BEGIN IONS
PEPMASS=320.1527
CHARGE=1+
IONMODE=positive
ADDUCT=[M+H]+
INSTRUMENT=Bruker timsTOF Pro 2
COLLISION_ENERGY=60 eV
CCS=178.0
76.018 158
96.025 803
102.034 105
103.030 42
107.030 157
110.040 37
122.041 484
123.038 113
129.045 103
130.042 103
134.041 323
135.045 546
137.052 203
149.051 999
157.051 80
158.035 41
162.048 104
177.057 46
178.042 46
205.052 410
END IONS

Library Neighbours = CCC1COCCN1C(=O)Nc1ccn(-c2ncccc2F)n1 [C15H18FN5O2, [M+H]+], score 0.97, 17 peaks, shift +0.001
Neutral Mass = 319.1445
Formula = C15H18FN5O2
Fragments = 205.052 C9H6FN4O+, 96.025 C5H3FN+, 76.018 C5H2N+
Name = N-[1-(3-fluoropyridin-2-yl)-1H-pyrazol-3-yl]-3-(propan-2-yloxy)azetidine-1-carboxamide
Smiles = CC(C)OC1CN(C(=O)Nc2ccn(-c3ncccc3F)n2)C1
